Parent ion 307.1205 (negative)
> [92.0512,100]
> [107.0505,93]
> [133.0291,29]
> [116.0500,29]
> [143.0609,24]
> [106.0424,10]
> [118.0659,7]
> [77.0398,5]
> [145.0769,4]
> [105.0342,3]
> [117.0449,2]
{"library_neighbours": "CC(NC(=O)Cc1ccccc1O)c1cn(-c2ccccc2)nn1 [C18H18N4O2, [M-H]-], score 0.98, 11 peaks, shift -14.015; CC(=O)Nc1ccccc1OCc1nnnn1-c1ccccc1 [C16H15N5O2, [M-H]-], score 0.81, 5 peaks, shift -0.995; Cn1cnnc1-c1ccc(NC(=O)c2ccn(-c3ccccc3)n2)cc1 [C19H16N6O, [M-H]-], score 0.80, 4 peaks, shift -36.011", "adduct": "[M-H]-", "neutral_mass": "308.1273", "candidate_formulas": "C17H16N4O2 (+1.5 ppm), C12H17ClN8 (+4.2 ppm), C10H21N4O5P (+9.2 ppm); 35 CHNOPSFCl formulas within 10 ppm", "formula": "C17H16N4O2", "precursor_ion": "C17H15N4O2-", "fragments": "143.0609 C9H7N2-; 133.0291 C8H5O2-; 118.0659 C8H8N-; 116.0500 C8H6N-; 107.0505 C7H7O-", "smiles": "O=C(Cc1ccccc1O)NCc1cn(-c2ccccc2)nn1", "instrument": "Bruker timsTOF Pro 2", "collision_energy": "60 eV", "ccs": "170.8"}
